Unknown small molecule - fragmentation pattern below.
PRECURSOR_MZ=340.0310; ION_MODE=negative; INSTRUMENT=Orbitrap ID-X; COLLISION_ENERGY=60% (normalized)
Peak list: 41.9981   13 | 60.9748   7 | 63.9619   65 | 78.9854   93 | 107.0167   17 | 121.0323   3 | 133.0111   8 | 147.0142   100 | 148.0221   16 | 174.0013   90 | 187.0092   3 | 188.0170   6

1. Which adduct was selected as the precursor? [M-H]-
2. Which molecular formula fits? C14H15NO5S2
3. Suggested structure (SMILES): S(=O)(=O)(CC(=O)Nc1ccc2sc(C(=O)O)cc2c1)C(C)C
